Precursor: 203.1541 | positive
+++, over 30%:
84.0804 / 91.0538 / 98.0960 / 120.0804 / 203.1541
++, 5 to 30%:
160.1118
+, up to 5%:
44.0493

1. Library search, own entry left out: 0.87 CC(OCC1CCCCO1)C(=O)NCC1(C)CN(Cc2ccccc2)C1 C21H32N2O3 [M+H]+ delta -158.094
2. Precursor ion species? [M+H]+
3. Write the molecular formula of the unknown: C13H18N2
4. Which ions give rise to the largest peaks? 160.1118 C11H14N+; 120.0804 C8H10N+; 98.0960 C6H12N+; 91.0538 C7H7+; 84.0804 C5H10N+
5. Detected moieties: secondary amine, tertiary amine, benzene ring, pyrrolidine
6. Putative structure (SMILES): c1ccc(CN2CC3(CCCN3)C2)cc1
7. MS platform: Orbitrap ID-X
8. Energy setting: NCE 20%
